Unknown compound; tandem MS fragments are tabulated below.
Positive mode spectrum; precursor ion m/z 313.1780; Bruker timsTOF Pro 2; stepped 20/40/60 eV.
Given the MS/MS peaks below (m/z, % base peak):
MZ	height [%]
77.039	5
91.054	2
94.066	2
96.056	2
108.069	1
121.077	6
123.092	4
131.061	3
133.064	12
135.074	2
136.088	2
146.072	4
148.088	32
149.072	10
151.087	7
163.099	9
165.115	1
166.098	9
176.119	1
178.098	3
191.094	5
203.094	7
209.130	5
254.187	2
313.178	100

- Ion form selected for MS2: [M+H]+
- From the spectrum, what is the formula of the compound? C16H20N6O
- Chemical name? 6-[1-(3-ethyl-6-methylpyridazine-4-carbonyl)pyrrolidin-2-yl]pyridazin-3-amine
- Predicted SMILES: CCc1nnc(C)cc1C(=O)N1CCCC1c1ccc(N)nn1
